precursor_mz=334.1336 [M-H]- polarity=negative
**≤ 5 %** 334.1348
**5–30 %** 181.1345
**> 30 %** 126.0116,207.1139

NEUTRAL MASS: 335.1401
CANDIDATE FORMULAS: C17H22ClN3O2 (+2.5 ppm), C12H22ClF4N3O (+6.3 ppm), C15H21ClF3N3 (+9.7 ppm); 49 CHNOPSFCl formulas within 10 ppm
FORMULA: C17H22ClN3O2
SMILES: O=C(Cc1ccc(Cl)cn1)NC1(C(=O)NCC2CC2)CCCC1
NAME: 1-[2-(5-chloropyridin-2-yl)acetamido]-N-(cyclopropylmethyl)cyclopentane-1-carboxamide
INSTRUMENT: Bruker timsTOF Pro 2
COLLISION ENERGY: 20 eV
CCS: 183.0
